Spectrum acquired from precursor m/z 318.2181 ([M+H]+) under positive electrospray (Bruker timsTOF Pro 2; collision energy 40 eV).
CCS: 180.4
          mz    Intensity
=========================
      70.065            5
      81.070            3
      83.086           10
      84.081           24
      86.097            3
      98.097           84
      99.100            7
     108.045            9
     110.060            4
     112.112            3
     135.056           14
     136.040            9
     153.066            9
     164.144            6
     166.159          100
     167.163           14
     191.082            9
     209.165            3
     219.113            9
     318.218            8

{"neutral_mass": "317.2103", "precursor_ion": "C18H28N3O2+", "formula": "C18H27N3O2", "groups": "amide, methoxy, tertiary amine, pyridine, piperidine", "smiles": "COc1ccnc(C(=O)NC2CCN(CC3CCCC3)CC2)c1"}
